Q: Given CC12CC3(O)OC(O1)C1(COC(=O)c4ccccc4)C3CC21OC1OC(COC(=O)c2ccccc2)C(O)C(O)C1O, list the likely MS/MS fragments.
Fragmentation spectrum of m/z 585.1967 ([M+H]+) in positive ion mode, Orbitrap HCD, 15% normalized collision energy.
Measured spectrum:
105.034:82 123.044:4 127.039:5 145.050:4 151.076:8 179.072:4 197.081:71 231.066:5 249.076:27 267.086:53 301.107:34 319.118:100
